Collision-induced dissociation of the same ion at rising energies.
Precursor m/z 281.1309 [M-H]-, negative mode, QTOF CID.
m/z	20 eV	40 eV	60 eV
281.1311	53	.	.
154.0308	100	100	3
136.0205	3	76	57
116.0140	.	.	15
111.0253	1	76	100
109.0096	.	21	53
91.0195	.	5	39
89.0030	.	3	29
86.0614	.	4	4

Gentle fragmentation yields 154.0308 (C7H5FNO2-) as the main ion, while stronger fragmentation makes 111.0253 (C6H4FO-) the main ion.
Empirical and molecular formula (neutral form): C14H19FN2O3
Canonical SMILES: CCN(CC)C(=O)CCNC(=O)c1ccc(F)cc1O
